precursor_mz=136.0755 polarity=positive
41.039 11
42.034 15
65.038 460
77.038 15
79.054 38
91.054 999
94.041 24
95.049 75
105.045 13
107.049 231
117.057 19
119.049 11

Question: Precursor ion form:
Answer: [M+H-H2O]+
Question: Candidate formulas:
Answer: C8H11NO2 (-1.2 ppm), C3H12ClN5 (+4.3 ppm)
Question: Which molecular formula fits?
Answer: C8H11NO2
Question: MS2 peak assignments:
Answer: 107.049 C7H7O+, 95.049 C6H7O+, 91.054 C7H7+, 79.054 C6H7+, 65.038 C5H5+
Question: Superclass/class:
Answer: Benzenoids > Phenols > 1-hydroxy-2-unsubstituted benzenoids
Question: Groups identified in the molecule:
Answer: phenol; alcohol; primary amine; benzene ring
Question: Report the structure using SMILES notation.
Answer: NCC(O)c1ccc(O)cc1
Question: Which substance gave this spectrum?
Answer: Octopamine
Question: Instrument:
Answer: Orbitrap ID-X
Question: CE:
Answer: NCE 60%
